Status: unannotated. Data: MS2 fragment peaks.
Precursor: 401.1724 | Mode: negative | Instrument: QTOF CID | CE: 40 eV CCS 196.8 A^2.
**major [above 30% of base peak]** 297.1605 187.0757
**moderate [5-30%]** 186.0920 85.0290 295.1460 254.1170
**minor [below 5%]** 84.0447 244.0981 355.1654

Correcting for [M+HCOO]-, the parent compound comes out at 401.1724 - 44.9982 = 356.1742 Da.
61 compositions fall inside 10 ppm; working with C20H24N2O4 (+1.7 ppm; RDBE 10).
Top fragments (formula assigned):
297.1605 C18H21N2O2-, loss of C3H4O4
295.1460 C18H19N2O2-, loss of C3H6O4
254.1170 C16H16NO2-, loss of C5H9NO4
244.0981 C14H14NO3-, loss of C7H11NO3
187.0757 C12H11O2-, loss of C9H14N2O4
186.0920 C12H12NO-, loss of C9H13NO5
85.0290 C4H5O2-, loss of C17H20N2O4
84.0447 C4H6NO-, loss of C17H19NO5
Formula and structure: C20H24N2O4; O=C(COc1ccc2oc3c(c2c1)CCCC3)NCCNC(=O)C1CC1
Isomers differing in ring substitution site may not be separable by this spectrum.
